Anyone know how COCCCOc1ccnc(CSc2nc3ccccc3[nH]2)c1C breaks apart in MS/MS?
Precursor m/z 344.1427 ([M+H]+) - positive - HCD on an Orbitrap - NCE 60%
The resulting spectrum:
masses = np.array([45.034, 73.065, 94.065, 106.065, 107.073, 119.061, 122.060, 123.068, 124.076, 136.076, 150.092, 154.033, 168.048, 222.104, 226.091, 239.106])
heights = np.array([56, 44, 3, 5, 5, 95, 6, 6, 4, 13, 19, 100, 18, 5, 4, 4])
ion = ["C2H5O+", "C4H9O+", "C6H8N+", "C7H8N+", "C7H9N+", "C7H7N2+", "C7H8NO+", "C7H9NO+", "C7H10NO+", "C8H10NO+", "C9H12NO+", "C7H8NOS+", "C8H10NOS+", "", "C11H16NO2S+", ""]
